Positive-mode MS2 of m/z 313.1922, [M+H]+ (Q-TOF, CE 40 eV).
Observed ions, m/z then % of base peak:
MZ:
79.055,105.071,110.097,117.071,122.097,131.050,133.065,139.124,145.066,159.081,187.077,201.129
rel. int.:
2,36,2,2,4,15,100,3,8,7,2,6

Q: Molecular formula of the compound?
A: C19H24N2O2
Q: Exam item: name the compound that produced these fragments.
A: N-(2-cyanoethyl)-N-(1-cyclopropylethyl)-2-(3,4-dihydro-2H-1-benzopyran-4-yl)acetamide
Q: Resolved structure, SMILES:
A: CC(C1CC1)N(CCC#N)C(=O)CC1CCOc2ccccc21
